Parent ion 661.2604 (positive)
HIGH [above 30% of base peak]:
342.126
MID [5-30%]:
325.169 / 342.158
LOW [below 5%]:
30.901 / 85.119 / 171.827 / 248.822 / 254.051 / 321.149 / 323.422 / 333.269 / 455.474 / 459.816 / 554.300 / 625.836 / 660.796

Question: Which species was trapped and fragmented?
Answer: [2M+Na]+
Question: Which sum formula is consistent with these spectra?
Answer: C16H21N3O2S
Question: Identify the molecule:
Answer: 5-{[2-(2,3-dimethylphenyl)pyrrolidin-1-yl]sulfonyl}-1-methyl-1H-pyrazole
Question: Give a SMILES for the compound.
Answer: Cc1cccc(C2CCCN2S(=O)(=O)c2ccnn2C)c1C
Question: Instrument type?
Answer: Bruker timsTOF Pro 2
Question: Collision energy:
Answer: 20 eV
Question: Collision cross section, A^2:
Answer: 231.6
